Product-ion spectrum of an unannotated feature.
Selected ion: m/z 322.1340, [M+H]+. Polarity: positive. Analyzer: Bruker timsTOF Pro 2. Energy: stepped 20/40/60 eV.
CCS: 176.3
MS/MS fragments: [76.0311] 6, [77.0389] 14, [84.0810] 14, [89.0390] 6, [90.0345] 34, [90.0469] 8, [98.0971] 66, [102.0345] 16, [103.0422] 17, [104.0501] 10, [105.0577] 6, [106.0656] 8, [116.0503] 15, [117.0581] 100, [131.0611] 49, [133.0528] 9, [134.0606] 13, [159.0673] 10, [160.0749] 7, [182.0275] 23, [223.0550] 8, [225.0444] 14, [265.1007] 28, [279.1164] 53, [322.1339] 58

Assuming [M+H]+, subtracting the adduct gives 322.1340 - 1.0073 = 321.1267 Da for the neutral.
Candidate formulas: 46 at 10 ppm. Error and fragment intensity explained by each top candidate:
C12H13F2N9 +1.6 ppm, 100%
C14H19N5O2S +2.4 ppm, 100%
C19H16FN3O -3.2 ppm, 96%
C16H20ClN3O2 +7.2 ppm, 93%
C15H20N3O3P +7.8 ppm, 99%
Fragment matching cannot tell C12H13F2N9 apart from C14H19N5O2S; the correct formula is C14H19N5O2S (+2.4 ppm, RDBE 8).
Breaking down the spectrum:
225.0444 C8H9N4O2S+, loss of C6H11N
182.0275 C8H8NO2S+, loss of C6H12N4
159.0673 C8H7N4+, loss of C6H13NO2S
98.0971 C6H12N+, loss of C8H8N4O2S
84.0810 C5H10N+, loss of C9H10N4O2S
77.0389 C6H5+, loss of C8H15N5O2S; phenyl
76.0311 C6H4+, loss of C8H16N5O2S
The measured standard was N-ethyl-3-(1-methyl-1H-1,2,3,4-tetrazol-5-yl)-N-(2-methylprop-2-en-1-yl)benzene-1-sulfonamide (C14H19N5O2S), SMILES C=C(C)CN(CC)S(=O)(=O)c1cccc(-c2nnnn2C)c1.
Remember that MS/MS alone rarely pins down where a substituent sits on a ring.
